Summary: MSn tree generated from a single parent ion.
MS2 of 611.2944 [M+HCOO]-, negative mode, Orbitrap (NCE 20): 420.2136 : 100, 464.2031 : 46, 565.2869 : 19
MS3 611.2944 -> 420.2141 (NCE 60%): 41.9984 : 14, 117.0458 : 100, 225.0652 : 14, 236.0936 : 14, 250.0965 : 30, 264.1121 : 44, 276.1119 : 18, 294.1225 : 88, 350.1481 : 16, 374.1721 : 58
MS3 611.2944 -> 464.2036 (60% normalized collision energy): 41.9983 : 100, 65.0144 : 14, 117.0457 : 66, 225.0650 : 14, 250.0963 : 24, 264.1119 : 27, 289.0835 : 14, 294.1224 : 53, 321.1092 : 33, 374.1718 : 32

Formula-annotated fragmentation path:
C29H39N8O7- -(C6H13NO3)-> C23H26N7O4-
What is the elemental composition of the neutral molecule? C28H38N8O5. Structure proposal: CC1CN(C(=O)Nc2ccc(-c3nc(N4CCOCC4)c4cnn(CCCCCCC(=O)NO)c4n3)cc2)CCO1. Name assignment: HDACs/mTOR Inhibitor 1.
